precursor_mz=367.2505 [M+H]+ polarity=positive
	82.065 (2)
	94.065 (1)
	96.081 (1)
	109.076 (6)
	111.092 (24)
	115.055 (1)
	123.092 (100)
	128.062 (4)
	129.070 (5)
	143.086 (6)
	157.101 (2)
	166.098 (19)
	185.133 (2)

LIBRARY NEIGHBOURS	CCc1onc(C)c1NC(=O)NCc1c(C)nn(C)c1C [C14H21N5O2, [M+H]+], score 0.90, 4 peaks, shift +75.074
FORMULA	C22H30N4O
FRAGMENTS	166.098 C8H12N3O+; 123.092 C7H11N2+; 111.092 C6H11N2+
SMILES	C(NC(=O)NC1CC2CCC(C)(C)c3cccc1c32)c1c(C)nn(C)c1C
INSTRUMENT	Bruker timsTOF Pro 2
COLLISION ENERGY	60 eV
CCS	198.3
